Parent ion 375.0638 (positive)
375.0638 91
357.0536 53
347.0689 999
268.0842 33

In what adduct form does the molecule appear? [M+H]+
Molecular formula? C17H14N2O6S
Which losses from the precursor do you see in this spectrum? H2O (water) to 357.0536; CO (carbon monoxide) to 347.0689
What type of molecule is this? Organoheterocyclic compounds > Benzopyrans > 1-benzopyrans
Connectivity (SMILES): CS(=O)(=O)Nc1cc2occ(NC=O)c(=O)c2cc1Oc1ccccc1
Identity: Iguratimod
Instrument: Orbitrap ID-X
Energy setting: NCE 20%
